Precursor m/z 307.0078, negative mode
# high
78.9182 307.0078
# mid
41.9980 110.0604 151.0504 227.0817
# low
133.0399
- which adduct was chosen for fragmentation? [M-H]-
- Neutral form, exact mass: 308.0160
- What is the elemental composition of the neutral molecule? C13H13BrN2O2
- NEUTRAL_LOSSES: BrH (hydrogen bromide) to 227.0817
- Motif-indicating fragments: 78.9182 = bromide, 41.9980 = cyanate
- Annotated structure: O=C1C=C(NNC(=O)c2ccccc2Br)CCC1
- MS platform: Orbitrap ID-X
- Collision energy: NCE 20/30/60 merged
